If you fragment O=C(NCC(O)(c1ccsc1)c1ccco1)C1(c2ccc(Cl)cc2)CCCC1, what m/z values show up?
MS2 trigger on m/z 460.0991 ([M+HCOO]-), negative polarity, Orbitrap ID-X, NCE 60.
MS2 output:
Mz=179.063 | ab=21 / Mz=177.047 | ab=100 / Mz=175.031 | ab=12 / Mz=165.996 | ab=70 / Mz=150.019 | ab=13 / Mz=141.070 | ab=10 / Mz=138.001 | ab=14 / Mz=44.998 | ab=66
